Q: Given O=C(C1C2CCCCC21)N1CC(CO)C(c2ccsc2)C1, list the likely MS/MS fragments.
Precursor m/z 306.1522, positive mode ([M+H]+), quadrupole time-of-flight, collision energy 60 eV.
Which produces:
97.0108	100	C5H5S+
134.0183	78	C8H6S+
115.0548	36
79.0544	27	C6H7+
123.0811	26	C8H11O+
103.0546	24	C8H7+
77.0391	22	C6H5+
123.0271	21	C7H7S+
135.0279	20	C8H7S+
93.0696	16	C7H9+
105.0702	15	C8H9+
147.0275	11	C9H7S+
111.0276	9	C6H7S+
125.0313	9	C6H7NS+
109.0126	9	C6H5S+
110.0071	8
91.0540	8	C7H7+
121.0116	6	C7H5S+
147.0319	6
